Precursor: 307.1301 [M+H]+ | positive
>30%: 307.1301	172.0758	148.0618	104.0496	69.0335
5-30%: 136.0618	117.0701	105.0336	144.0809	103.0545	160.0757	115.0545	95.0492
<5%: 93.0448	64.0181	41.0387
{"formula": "C16H14N6O", "precursor_ion": "C16H15N6O+", "fragments": "172.0758 C11H10NO+; 160.0757 C10H10NO+; 148.0618 C6H6N5+; 144.0809 C10H10N+; 136.0618 C5H6N5+; 93.0448 C5H5N2+; 64.0181 C4H2N+", "rdbe": "13", "smiles": "c1ccc(-c2nc(CCNc3ncnc4[nH]ncc34)co2)cc1", "instrument": "Orbitrap ID-X, MSn scans merged into one pseudo-MS2", "collision_energy": "NCE 20/30/40/45/60 merged"}
